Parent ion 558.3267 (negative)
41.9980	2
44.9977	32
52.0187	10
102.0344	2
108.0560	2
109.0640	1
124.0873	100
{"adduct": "[M+HCOO]-", "neutral_mass": "513.3279", "formula": "C29H41F2N5O", "fragments": "52.0187 C3H2N-", "class": "Tropane alkaloids", "smiles": "C1(F)(F)CCC(C(=O)NC(CCN2C3CCC2CC(n2c(C)nnc2C(C)C)C3)c2ccccc2)CC1", "name": "Maraviroc", "instrument": "Orbitrap ID-X", "collision_energy": "NCE 60"}
